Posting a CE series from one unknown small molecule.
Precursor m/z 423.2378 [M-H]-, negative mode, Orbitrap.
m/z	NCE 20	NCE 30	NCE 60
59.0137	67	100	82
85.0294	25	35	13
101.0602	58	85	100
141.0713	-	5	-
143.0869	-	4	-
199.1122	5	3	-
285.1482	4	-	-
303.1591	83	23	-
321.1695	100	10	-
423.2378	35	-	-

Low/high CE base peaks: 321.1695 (C18H25O5-) / 101.0602 (C5H9O2-).
Empirical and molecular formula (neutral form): C23H36O7
Best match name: pravastatin
Structure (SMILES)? CCC(C)C(=O)OC1CC(O)C=C2C=CC(C)C(CCC(O)CC(O)CC(=O)O)C21
